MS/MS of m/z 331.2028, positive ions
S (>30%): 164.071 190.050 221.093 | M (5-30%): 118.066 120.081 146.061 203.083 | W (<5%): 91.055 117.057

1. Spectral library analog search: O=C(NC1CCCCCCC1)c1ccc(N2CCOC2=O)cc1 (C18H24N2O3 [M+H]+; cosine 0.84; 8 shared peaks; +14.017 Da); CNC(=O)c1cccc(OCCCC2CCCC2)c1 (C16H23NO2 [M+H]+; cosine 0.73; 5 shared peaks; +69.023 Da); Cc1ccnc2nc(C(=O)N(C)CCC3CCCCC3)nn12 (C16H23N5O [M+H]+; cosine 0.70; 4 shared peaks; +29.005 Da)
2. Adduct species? [M+H]+
3. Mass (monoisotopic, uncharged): 330.1943
4. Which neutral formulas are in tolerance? C19H26N2O3 (+3.6 ppm), C19H26F4 (-4.7 ppm), C14H24F2N6O (-7.4 ppm); 26 CHNOPSFCl formulas within 10 ppm
5. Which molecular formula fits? C19H26N2O3
6. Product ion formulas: 221.093 C11H13N2O3+; 190.050 C10H8NO3+; 164.071 C9H10NO2+; 146.061 C9H8NO+; 120.081 C8H10N+
7. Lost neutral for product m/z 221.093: C8H14
8. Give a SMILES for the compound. CN(C(=O)c1ccc(N2CCOC2=O)cc1)C1CCCCCCC1
9. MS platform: Bruker timsTOF Pro 2
10. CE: 40 eV
11. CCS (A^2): 182.0
